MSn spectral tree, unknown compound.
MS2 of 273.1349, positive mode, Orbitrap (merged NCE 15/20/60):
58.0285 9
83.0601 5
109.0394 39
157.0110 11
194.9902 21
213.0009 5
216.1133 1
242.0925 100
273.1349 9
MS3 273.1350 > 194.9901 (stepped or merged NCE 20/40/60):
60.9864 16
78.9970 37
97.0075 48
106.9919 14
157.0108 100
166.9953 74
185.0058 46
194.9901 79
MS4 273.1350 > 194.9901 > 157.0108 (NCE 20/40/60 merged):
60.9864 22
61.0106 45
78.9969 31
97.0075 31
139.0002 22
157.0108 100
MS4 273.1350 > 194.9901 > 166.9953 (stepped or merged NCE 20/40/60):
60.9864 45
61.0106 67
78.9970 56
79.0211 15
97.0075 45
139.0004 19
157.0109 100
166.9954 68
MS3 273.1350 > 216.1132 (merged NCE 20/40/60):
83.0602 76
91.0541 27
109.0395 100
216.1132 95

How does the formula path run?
C14H17N4O2+ -(C2H3NO)-> C12H14N3O+
ADDUCT: [M+H]+
FORMULA: C14H16N4O2
SMILES: CNC(=O)c1ccc(C)c(NC(=O)c2ccnn2C)c1
